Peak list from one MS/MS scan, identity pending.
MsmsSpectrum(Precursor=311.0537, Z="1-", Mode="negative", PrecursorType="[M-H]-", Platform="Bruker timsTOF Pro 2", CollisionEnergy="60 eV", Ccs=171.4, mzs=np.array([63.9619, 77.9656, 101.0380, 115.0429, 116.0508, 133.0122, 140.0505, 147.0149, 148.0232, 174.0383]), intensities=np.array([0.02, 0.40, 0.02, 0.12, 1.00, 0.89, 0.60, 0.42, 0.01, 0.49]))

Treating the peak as [M-H]- leaves a neutral of 311.0537 + 1.0073 = 312.0610 Da.
At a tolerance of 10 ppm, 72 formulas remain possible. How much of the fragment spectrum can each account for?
C8H11F3N6O2S -2.1 ppm, 100%
C13H16N2O3S2 +2.4 ppm, 100%
C9H15F2N4O2PS -3.7 ppm, 100%
Tied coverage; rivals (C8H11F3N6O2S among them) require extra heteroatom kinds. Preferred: C13H16N2O3S2, +2.4 ppm, RDBE 7.
Peak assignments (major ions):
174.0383 C10H8NS-, loss of C3H7NO3S
77.9656 NO2S-, loss of C13H15NOS
Assign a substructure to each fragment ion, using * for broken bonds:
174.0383 *c1nc(C)sc1-c1ccccc1
77.9656 *NS(*)(=O)=O
This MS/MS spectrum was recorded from Cc1nc(S(=O)(=O)NCC(C)O)c(-c2ccccc2)s1, which has the formula C13H16N2O3S2.
